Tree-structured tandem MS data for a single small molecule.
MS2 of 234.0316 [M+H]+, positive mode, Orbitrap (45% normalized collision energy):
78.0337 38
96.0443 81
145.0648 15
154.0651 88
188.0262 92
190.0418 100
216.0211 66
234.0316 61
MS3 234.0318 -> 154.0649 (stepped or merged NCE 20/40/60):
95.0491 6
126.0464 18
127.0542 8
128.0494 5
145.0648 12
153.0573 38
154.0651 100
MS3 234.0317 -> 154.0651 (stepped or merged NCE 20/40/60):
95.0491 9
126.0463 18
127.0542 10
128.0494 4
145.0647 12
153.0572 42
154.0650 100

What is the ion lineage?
C12H9ClNO2+ -(CHClO2)-> C11H8N+
C12H9ClNO2+ -(CHClO2)-> C11H8N+
formula	C12H8ClNO2
name	2-chloro-5-(pyridin-2-yl)benzoic acid
smiles	O=C(O)c1cc(-c2ccccn2)ccc1Cl
